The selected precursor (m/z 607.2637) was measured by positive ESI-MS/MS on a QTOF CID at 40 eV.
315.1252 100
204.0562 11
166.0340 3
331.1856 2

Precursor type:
[2M+Na]+
Proposed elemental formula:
C14H20N4OS
Key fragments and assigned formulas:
315.1252 C14H20N4NaOS+, 204.0562 C8H11N3NaS+
Substructures:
amide; thioether
What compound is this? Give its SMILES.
CC(Sc1nnc(C2CC2)n1C1CC1)C(=O)NC1CC1
